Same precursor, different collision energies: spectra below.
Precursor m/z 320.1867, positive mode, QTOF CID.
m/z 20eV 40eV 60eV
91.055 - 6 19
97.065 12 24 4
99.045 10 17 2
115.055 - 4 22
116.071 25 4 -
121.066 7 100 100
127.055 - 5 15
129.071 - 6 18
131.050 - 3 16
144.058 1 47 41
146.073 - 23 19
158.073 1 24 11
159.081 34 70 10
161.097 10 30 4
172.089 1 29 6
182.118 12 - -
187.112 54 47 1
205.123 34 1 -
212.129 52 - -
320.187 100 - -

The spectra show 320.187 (C18H26NO4+) as the strongest signal at low energy, with 121.066 (C8H9O+) taking its place at high energy.
Adduct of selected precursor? [M+H]+. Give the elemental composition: C18H25NO4. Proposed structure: COc1ccc(C2(CNC(=O)C3CCOC3)CCOCC2)cc1.
